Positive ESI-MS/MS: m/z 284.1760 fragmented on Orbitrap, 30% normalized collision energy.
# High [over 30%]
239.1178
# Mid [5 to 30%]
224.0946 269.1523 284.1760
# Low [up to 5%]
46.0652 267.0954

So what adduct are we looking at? [M+H]+. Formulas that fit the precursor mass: C9H23ClFN7 (-0.1 ppm), C17H21N3O (+0.9 ppm), C9H25N5O3S (+3.2 ppm), C15H26NO2P (-4.9 ppm); 6 CHNOPSFCl formulas within 5 ppm. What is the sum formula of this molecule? C17H21N3O. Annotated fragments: 269.1523 C16H19N3O+, 239.1178 C15H15N2O+, 224.0946 C14H12N2O+. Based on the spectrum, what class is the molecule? Benzene and substituted derivatives / Biphenyls and derivatives. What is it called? Atglistatin. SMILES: CN(C)C(=O)Nc1cccc(-c2ccc(N(C)C)cc2)c1.
